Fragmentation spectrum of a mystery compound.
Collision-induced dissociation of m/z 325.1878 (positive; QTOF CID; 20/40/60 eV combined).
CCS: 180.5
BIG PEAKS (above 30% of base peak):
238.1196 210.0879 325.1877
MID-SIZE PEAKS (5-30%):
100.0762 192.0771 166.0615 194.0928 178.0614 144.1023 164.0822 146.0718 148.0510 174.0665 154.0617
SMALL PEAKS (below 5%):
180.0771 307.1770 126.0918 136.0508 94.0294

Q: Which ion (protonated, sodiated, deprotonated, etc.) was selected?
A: [M+H]+
Q: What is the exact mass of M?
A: 324.1798
Q: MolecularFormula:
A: C15H24N4O4
Q: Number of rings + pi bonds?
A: 6
Q: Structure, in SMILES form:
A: CCOC(=O)c1cnc(NC(CO)CN2CCOCC2)nc1C
Q: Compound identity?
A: ethyl 2-{[1-hydroxy-3-(morpholin-4-yl)propan-2-yl]amino}-4-methylpyrimidine-5-carboxylate
